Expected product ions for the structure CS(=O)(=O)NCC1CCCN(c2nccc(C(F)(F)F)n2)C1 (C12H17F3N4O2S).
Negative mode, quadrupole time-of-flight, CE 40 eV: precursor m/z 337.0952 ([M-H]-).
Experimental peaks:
>30%	93.997 [CH4NO2S-] / 162.028 [C5H3F3N3-] / 230.092 / 337.096 [C12H16F3N4O2S-]
5-30%	63.963 [O2S-] / 64.971 [HO2S-] / 78.987 [CH3O2S-] / 91.981 [CH2NO2S-] / 189.071 [C7H13N2O2S-]
<5%	78.974 [HNO2S-]
Ion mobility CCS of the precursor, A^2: 180.3
